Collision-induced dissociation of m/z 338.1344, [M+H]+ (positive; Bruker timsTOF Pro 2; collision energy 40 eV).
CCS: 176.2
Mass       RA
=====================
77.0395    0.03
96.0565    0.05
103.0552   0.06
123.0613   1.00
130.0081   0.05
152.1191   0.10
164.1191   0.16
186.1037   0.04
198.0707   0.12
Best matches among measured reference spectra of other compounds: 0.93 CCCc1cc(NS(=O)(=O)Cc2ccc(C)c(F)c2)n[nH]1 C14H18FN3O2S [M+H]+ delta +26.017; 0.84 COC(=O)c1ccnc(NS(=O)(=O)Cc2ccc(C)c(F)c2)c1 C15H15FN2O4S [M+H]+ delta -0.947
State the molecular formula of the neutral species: C16H20FN3O2S
Unsaturation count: 8
Structure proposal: Cc1ccc(CS(=O)(=O)Nc2cc(C3CCCC3)[nH]n2)c(F)c1
